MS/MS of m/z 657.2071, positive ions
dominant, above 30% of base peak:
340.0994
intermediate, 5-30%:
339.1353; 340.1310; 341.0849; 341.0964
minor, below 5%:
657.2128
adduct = [2M+Na]+
formula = C17H19NO3S
instrument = Bruker timsTOF Pro 2
collision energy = 20 eV
ccs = 234.9
